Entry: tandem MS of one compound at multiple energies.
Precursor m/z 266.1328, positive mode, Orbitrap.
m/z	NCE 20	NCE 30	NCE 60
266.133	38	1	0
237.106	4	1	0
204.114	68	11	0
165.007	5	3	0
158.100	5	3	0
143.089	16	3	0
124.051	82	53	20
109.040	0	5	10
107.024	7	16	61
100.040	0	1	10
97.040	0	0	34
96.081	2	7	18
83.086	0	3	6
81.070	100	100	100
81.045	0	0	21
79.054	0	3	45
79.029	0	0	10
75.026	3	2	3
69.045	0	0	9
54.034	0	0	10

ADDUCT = [M+H]+
FORMULA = C13H19N3OS
SMILES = CCSC1CCCC(NC(=O)c2cncnc2)C1
